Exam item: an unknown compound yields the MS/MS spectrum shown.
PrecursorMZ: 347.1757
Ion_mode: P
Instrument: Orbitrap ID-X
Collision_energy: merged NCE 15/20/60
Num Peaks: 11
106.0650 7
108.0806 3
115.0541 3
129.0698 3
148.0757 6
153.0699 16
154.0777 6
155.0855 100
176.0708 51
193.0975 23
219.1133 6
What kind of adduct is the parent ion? [M+H]+. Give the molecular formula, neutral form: C22H22N2O2. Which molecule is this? PLpro inhibitor. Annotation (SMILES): CC(=O)Nc1ccc(C)c(C(=O)NC(C)c2cccc3ccccc23)c1.
